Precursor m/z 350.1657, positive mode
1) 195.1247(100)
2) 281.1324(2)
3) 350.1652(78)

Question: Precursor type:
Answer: [M+H]+
Question: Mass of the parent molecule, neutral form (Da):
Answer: 349.1572
Question: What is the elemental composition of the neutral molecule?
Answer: C16H23N5O2S
Question: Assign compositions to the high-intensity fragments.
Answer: 195.1247 C9H15N4O+
Question: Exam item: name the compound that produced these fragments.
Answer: N-[2-(thiophen-2-yl)ethyl]-2-{2-[(1H-1,2,4-triazol-1-yl)methyl]morpholin-4-yl}propanamide
Question: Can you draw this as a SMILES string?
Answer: CC(C(=O)NCCc1cccs1)N1CCOC(Cn2cncn2)C1
Question: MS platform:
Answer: Bruker timsTOF Pro 2
Question: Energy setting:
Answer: 20 eV
Question: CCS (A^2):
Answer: 179.3
